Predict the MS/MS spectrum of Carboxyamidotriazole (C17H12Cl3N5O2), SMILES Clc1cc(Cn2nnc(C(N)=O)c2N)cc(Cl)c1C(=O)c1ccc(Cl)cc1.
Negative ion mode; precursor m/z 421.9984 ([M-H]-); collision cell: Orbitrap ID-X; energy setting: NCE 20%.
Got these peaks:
41.9982 114
83.0247 85
110.0356 999
279.0316 62
281.9391 37
314.0011 42
315.0090 111
350.9852 99
358.0149 25
378.9908 58
421.9968 216
